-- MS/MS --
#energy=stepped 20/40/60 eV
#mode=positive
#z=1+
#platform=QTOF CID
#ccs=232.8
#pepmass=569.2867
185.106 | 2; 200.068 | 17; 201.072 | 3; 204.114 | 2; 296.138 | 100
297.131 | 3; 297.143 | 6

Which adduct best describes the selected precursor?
[2M+Na]+
What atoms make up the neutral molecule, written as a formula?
C15H19N3O2
Major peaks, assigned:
296.138 C15H19N3NaO2+, 200.068 C10H11NNaO2+
Compound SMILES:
COc1ccc(NC(=O)CCn2nc(C)cc2C)cc1
